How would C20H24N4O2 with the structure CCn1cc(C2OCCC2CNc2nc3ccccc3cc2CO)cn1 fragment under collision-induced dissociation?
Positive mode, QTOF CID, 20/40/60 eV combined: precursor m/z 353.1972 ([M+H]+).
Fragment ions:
big peaks, over 30% | 142.066 [C10H8N+] / 187.087 [C11H11N2O+]
mid-size peaks, 5 to 30% | 115.055 / 116.051 [C8H6N+] / 140.050 [C10H6N+] / 167.119 [C9H15N2O+] / 169.077 [C11H9N2+] / 179.119 [C10H15N2O+] / 353.198 [C20H25N4O2+]
small peaks, up to 5% | 160.077 [C10H10NO+] / 175.087 [C10H11N2O+]
CCS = 186.6
